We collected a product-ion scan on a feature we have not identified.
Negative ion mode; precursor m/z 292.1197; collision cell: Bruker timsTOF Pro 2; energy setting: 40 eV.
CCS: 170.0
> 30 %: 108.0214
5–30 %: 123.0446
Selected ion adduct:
[M-H]-
Candidate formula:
C15H19NO5
Assigned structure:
COc1ccccc1OC(C)C(=O)NC(C(=O)O)C1CC1
